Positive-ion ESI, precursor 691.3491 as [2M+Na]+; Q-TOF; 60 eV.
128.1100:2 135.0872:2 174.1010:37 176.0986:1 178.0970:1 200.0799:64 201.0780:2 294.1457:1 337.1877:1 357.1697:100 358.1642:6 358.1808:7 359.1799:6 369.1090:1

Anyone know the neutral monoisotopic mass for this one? 334.1794
Formula: C20H22N4O
Best-matching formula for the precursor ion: C40H44N8NaO2+
Assigned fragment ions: 357.1697 C20H22N4NaO+, 200.0799 C9H11N3NaO+, 174.1010 C8H13N3Na+
Q: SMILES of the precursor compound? c1cccc2ccc(CNC(=O)NCc3cn4c(n3)CCCC4)cc12
